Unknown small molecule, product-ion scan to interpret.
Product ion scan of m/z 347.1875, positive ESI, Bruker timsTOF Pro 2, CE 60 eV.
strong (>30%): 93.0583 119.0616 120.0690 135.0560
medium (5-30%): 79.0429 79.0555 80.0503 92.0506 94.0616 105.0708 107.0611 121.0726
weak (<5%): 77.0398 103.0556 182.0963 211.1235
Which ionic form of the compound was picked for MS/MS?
[M+H]+
Which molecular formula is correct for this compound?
C21H22N4O
Inferred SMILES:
O=C(NCc1ccncc1)N(CCc1ccccc1)Cc1ccncc1
